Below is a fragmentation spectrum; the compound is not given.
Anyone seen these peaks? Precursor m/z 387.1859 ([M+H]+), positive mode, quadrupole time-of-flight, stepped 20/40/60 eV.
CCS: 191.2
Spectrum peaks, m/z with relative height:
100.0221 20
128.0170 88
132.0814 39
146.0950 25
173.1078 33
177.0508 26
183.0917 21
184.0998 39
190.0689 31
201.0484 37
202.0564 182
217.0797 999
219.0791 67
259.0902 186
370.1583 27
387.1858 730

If [M+H]+ is correct, the neutral compound is 387.1859 - 1.0073 = 386.1786 Da.
93 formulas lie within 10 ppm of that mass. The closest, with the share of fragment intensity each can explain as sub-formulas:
C15H21F3N8O -1.1 ppm, 97%
C20H26N4O2S +2.5 ppm, 99%
C12H22N10O5 +3.0 ppm, 93%
C18H28FN2O4P +4.0 ppm, 96%
Equal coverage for C20H26N4O2S and C15H21F3N8O in the MS/MS; the formula we report is C20H26N4O2S (+2.5 ppm, RDBE 10).
The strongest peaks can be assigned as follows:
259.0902 C14H15N2OS+, loss of C6H12N2O
217.0797 C12H13N2S+, loss of C8H14N2O2
202.0564 C11H10N2S+, loss of C9H17N2O2
201.0484 C11H9N2S+, loss of C9H18N2O2
132.0814 C9H10N+, loss of C11H17N3O2S
Structural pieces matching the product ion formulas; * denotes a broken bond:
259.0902 *Cc1csc(N(C(C)=O)c2ccc(C)c(C)c2)n1
217.0797 *Cc1csc(N(*)c2ccc(C)c(C)c2)n1
202.0564 *c1csc(N(*)c2ccc(C)c(C)c2)n1
201.0484 *c1csc(N(*)c2ccc(C)c(C)c2)n1
Formula C20H26N4O2S - structure C1C(C(N)=O)CCCN1Cc1csc(N(C(C)=O)c2ccc(C)c(C)c2)n1.
